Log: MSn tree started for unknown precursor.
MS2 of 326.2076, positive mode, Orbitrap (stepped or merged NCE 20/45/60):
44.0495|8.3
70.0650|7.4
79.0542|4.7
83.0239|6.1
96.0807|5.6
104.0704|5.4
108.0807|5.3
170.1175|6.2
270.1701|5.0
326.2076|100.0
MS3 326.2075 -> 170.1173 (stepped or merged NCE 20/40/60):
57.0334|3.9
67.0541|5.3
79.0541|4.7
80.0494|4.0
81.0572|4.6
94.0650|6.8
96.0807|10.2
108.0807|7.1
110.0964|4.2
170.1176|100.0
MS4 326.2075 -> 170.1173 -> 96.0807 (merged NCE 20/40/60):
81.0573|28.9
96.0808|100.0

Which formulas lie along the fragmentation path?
C16H28N3O4+ -(C7H12N2O2)-> C9H16NO2+ -(C3H6O2)-> C6H10N+
Question: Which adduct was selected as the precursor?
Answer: [M+H]+
Question: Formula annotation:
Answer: C16H27N3O4
Question: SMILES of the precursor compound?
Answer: c1(C2CCCOC2C2CCN(CC(O)CO)CC2)nc(C)no1
Question: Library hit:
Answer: (2R)-3-{4-[(2RS,3SR)-3-(3-methyl-1,2,4-oxadiazol-5-yl)oxan-2-yl]piperidin-1-yl}propane-1,2-diol
